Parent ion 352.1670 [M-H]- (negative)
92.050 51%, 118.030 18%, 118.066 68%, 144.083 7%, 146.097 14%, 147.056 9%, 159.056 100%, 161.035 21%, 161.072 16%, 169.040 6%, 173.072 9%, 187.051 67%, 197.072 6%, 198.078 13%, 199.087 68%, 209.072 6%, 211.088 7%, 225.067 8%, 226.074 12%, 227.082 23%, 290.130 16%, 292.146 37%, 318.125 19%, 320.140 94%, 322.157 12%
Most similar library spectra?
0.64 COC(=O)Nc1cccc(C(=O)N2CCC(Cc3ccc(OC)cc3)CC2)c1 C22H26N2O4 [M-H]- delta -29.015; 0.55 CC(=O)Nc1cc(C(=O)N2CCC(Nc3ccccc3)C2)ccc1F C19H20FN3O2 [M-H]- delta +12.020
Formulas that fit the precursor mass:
C11H25FN7O3P (+0.6 ppm), C20H23N3O3 (+0.9 ppm), C15H23F4N3O2 (+4.6 ppm), C15H21F2N7O (-9.3 ppm); 47 CHNOPSFCl formulas within 10 ppm
Write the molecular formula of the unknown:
C20H23N3O3
What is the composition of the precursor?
C20H22N3O3-
Annotated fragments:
320.140 C19H18N3O2-, 199.087 C12H11N2O-, 187.051 C10H7N2O2-, 159.056 C9H7N2O-, 118.066 C8H8N-
SMILES:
COC(=O)Nc1cccc(C(=O)N2CCC(Cc3cccnc3)CC2)c1
MS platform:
Bruker timsTOF Pro 2
Which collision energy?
40 eV
CCS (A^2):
187.2
